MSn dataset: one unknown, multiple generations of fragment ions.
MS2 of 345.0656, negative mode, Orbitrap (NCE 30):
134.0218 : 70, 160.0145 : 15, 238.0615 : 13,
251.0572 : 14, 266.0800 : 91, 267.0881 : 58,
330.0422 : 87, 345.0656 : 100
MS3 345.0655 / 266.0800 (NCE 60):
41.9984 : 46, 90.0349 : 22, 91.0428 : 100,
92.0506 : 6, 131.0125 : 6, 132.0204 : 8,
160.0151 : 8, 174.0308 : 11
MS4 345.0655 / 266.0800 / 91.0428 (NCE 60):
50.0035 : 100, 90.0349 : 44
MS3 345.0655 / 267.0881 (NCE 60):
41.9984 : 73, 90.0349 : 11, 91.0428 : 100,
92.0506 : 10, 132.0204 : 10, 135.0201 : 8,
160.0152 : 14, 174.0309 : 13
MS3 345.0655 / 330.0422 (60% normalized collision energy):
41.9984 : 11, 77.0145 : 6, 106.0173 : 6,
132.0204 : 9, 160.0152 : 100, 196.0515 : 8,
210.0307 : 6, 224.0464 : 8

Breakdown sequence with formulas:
C15H13N4O4S-, minus CH3O2S gives C14H10N4O2-, minus C8H5N3O2 gives C6H5N-
C15H13N4O4S-, minus CH2O2S gives C14H11N4O2-
C15H13N4O4S-, minus CH3 gives C14H10N4O4S-
adduct: [M-H]-
formula: C15H14N4O4S
smiles: Cc1noc2ncc(NC(=O)c3cccc(NS(C)(=O)=O)c3)cc12
